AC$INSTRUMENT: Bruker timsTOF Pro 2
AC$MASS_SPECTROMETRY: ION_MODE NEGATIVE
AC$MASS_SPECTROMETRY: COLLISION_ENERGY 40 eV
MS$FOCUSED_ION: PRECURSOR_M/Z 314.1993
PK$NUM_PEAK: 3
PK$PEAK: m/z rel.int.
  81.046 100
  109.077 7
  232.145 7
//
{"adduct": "[M-H]-", "neutral_mass": "315.2059", "candidate_formulas": "C17H25N5O (+2.1 ppm), C17H33NS2 (+3.6 ppm), C11H27F2N5O3 (-5.1 ppm); 10 CHNOPSFCl formulas within 10 ppm", "formula": "C17H25N5O", "groups": "amide; piperidine; pyrazole", "name": "2-[(4-methyl-1H-pyrazol-1-yl)methyl]-1-(3-propyl-1H-pyrazole-5-carbonyl)piperidine", "smiles": "CCCc1cc(C(=O)N2CCCCC2Cn2cc(C)cn2)[nH]n1"}
